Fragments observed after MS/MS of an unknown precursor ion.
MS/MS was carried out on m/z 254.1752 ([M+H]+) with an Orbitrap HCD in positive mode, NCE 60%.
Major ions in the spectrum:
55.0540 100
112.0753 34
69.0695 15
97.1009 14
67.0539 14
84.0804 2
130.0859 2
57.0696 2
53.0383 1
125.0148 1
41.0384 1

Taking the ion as [M+H]+, the neutral mass is 254.1752 - 1.0073 = 253.1679 Da.
The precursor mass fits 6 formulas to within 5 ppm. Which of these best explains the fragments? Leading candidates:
C14H23NO3 +0.5 ppm, 99%
C12H25F2NS +1.4 ppm, 72%
C8H24N5O2P +4.6 ppm, 73%
C14H23NO3 is favoured by the fragmentation data (+0.5 ppm; RDBE 4).
Can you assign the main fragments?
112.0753 C6H10NO+, loss of C8H14O2
97.1009 C7H13+, loss of C7H11NO3
69.0695 C5H9+, loss of C9H15NO3
67.0539 C5H7+, loss of C9H17NO3
55.0540 C4H7+, loss of C10H17NO3
Bond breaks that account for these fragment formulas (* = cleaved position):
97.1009 *C1CCCCCC1
67.0539 *C1CCC(*)C1
Our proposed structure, O=C(O)C1CCC(NC(=O)C2CCCCCC2)C1, matches the formula C14H23NO3.
